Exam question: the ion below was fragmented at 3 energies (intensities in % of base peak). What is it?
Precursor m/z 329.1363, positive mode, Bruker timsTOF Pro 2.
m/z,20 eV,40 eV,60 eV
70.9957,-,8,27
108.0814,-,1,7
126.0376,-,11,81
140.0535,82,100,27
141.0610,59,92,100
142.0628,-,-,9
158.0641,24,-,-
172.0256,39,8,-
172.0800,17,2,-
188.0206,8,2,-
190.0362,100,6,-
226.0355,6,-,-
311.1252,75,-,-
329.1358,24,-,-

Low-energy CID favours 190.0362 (C7H12NOS2+), whereas high-energy CID favours 141.0610 (C7H11NS+).
ADDUCT	[M+H]+
FRAGMENTS	311.1252 C15H23N2OS2+; 190.0362 C7H12NOS2+; 172.0800 C8H14NOS+; 172.0256 C7H10NS2+; 158.0641 C7H12NOS+; 141.0610 C7H11NS+; 140.0535 C7H10NS+; 126.0376 C6H8NS+
FORMULA	C15H24N2O2S2
SMILES	CC(C)c1nc(CS(=O)C(C)C(=O)NC2CCCC2)cs1
